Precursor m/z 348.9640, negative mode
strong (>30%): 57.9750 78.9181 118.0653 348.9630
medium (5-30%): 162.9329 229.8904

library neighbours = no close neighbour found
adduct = [M-H]-
formula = C14H11BrN2O2S
fragments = 229.8904 C6HBrNO2S-, 118.0653 C8H8N-, 78.9181 Br-, 57.9750 CNS-
smiles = c1ccc2c(c1)CCN2C(=S)NC(=O)c1ccc(Br)o1
instrument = Orbitrap ID-X
collision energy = NCE 20
